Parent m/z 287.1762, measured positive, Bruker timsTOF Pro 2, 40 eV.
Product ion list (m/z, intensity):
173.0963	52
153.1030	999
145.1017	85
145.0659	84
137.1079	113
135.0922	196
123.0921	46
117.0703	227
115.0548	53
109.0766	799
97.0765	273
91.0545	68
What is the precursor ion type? [M+H]+. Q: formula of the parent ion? C17H23N2O2+. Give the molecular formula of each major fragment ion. 153.1030 C8H13N2O+; 109.0766 C6H9N2+; 97.0765 C5H9N2+. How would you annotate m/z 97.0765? C5H9N2+. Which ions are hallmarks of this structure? 91.0545 = benzyl/tropylium. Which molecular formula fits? C17H22N2O2. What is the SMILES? Cc1cc(C)n(CC(O)COc2ccc3c(c2)CCC3)n1.
